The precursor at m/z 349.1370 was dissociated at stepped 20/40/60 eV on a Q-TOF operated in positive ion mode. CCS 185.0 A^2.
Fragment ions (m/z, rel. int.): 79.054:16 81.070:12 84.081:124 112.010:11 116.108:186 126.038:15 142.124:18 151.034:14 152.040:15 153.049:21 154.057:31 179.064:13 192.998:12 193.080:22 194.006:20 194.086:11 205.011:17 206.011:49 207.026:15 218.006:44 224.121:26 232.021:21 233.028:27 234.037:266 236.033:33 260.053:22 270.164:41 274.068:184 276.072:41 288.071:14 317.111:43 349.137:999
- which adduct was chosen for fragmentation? [M+H]+
- How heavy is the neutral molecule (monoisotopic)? 348.1290
- Precursor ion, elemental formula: C13H25N4O3S2+
- Fragmentation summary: 317.111 C12H21N4O2S2+; 274.068 C10H16N3O2S2+; 270.164 C13H24N3OS+; 236.033 C10H10N3S2+; 234.037 C7H12N3O2S2+; 218.006 C6H8N3O2S2+; 116.108 C6H14NO+; 84.081 C5H10N+
- Fragment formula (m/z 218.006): C6H8N3O2S2+
- NEUTRAL_LOSSES: CH4O (methanol) to 317.111
- Which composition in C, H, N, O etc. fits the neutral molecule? C13H24N4O3S2
- Rings/DBs: 4
- Functional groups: methoxy; tertiary amine; aniline nitrogen; sulfonamide; piperazine; thiazole
- Any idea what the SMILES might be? COCCN1C(C)CN(c2nc(C)c(S(N)(=O)=O)s2)CC1C
